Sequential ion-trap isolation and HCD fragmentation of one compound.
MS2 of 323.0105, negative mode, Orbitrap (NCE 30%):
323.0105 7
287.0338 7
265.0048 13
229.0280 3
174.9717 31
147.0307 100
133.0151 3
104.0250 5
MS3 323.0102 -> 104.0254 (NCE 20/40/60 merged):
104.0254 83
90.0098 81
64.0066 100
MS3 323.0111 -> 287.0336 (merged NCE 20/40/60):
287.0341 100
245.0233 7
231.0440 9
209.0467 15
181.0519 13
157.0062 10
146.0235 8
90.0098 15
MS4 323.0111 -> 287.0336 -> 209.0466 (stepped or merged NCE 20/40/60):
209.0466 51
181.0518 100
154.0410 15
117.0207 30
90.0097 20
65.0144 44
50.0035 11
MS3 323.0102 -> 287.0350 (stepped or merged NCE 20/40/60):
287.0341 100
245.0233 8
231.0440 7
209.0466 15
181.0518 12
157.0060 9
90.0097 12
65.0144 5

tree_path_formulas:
C13H9Cl2N4O2- -(C8H7Cl2NO2)-> C5H2N3-
C13H9Cl2N4O2- -(ClH)-> C13H8ClN4O2-
C13H9Cl2N4O2- -(ClH)-> C13H8ClN4O2-
Which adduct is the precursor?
[M-H]-
Candidate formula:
C13H10Cl2N4O2
Propose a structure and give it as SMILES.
Cc1cc(Cl)cc(Cl)c1OCC(=O)Nc1[nH]ncc1C#N
